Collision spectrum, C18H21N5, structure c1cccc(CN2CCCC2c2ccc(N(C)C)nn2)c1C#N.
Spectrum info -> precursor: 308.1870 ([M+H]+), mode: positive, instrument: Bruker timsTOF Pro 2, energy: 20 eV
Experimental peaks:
30-100%: [176.1190 [C10H14N3+]; 308.1876 [C18H22N5+]]
5-30%: [133.0764 [C8H9N2+]; 164.1191 [C9H14N3+]; 185.1079 [C12H13N2+]]
0-5%: [124.0867 [C6H10N3+]; 145.0763 [C9H9N2+]]
